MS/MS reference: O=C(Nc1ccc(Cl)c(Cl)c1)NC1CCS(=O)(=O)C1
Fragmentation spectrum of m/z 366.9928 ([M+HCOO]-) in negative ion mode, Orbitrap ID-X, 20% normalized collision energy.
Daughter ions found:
(320.9863 m/z, 100) (C11H11Cl2N2O3S-)
(202.9775 m/z, 43)
(160.0061 m/z, 2)
(159.9719 m/z, 25) (C6H4Cl2N-)
(41.9980 m/z, 20) (CNO-)
